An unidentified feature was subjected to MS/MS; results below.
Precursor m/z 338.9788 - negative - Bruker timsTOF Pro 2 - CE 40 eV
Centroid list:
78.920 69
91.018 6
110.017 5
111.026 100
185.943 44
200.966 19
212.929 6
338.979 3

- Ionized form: [M-H]-
- Which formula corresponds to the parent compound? C13H10BrFN2O3
- Resolved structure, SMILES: Cn1cc(Br)c(=O)c(NC(=O)c2ccc(O)cc2F)c1
